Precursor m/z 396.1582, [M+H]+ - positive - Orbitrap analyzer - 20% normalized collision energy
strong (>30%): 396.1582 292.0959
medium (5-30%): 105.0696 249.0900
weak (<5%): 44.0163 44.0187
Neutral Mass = 395.1513
Formula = C21H22ClN5O
Groups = urea; benzene ring; aryl chloride
Smiles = CC(NC(=O)N1CCn2c(Cc3ccccc3Cl)nnc2C1)c1ccccc1
